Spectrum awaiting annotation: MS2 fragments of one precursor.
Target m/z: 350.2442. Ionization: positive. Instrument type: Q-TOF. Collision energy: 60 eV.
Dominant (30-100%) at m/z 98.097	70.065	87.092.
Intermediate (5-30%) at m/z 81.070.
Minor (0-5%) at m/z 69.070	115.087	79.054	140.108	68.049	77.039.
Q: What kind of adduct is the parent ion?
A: [M+H]+
Q: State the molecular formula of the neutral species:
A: C19H31N3O3
Q: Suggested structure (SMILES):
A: CC(=O)NC(CC1CCC1)C(=O)NC1CCN(C(=O)CC2CCC2)C1
Q: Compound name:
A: (2R)-3-cyclobutyl-N-[1-(2-cyclobutylacetyl)pyrrolidin-3-yl]-2-acetamidopropanamide
